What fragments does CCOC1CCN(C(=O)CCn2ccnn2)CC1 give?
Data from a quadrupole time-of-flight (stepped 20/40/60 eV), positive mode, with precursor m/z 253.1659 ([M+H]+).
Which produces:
84.081,19
100.040,4
110.096,2
112.112,5
124.050,2
128.071,15
138.091,4
154.123,3
184.134,100
225.159,7
253.167,5
